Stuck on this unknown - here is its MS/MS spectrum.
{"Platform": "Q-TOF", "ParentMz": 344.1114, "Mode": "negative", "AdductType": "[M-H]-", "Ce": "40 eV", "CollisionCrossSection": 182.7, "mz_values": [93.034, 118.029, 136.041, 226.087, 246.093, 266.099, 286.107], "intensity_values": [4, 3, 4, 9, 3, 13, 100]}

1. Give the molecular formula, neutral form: C16H18F3NO4
2. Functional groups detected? carboxylic acid, amide, benzene ring, trifluoromethyl
3. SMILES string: c1ccc(C(=O)NC2CCCCC2C(F)(F)F)cc1OCC(=O)O
